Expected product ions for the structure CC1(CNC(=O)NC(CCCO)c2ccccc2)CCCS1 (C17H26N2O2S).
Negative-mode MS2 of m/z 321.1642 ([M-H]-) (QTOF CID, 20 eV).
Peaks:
| M/Z | INTENSITY |
| ---: | ---: |
| 130.0698 | 100 |
| 134.0620 | 5 |
| 164.1057 | 2 |
| 164.1117 | 4 |
| 190.0865 | 16 |
| 321.1640 | 76 |
